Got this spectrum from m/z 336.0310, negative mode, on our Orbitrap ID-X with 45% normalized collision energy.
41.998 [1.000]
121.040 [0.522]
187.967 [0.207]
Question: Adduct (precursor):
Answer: [M-H]-
Question: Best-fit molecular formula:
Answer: C15H13Cl2N3O2
Question: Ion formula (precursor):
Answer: C15H12Cl2N3O2-
Question: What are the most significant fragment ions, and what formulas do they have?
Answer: 41.998 CNO-
Question: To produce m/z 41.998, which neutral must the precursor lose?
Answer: C14H12Cl2N2O
Question: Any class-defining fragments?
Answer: 41.998 = cyanate
Question: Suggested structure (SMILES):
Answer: O=C(NCCNC(=O)c1ccc(Cl)c(Cl)c1)c1ccncc1
